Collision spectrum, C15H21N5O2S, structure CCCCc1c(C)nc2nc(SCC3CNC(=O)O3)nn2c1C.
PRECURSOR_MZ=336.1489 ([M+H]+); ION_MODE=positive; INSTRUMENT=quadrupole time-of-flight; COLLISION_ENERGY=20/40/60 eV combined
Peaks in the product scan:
161.0830,21 (C8H9N4+);
162.0906,7;
205.1453,11 (C11H17N4+);
237.1176,54 (C11H17N4S+);
275.1330,10 (C14H19N4S+);
292.1597,16 (C14H22N5S+);
336.1496,100 (C15H22N5O2S+)
Ion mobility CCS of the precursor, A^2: 177.8
